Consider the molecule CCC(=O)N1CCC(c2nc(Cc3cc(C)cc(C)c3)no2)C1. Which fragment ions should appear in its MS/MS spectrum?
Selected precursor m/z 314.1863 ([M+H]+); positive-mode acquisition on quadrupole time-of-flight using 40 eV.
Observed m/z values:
strong (over 30%): 119.086 [C9H11+], 161.108 [C10H13N2+]
medium (5 to 30%): 91.055 [C7H7+], 98.061 [C5H8NO+], 145.089, 146.085 [C9H10N2+], 173.109 [C11H13N2+]
weak (up to 5%): 70.066 [C4H8N+], 117.070 [C9H9+], 134.097, 144.081, 258.161 [C15H20N3O+]
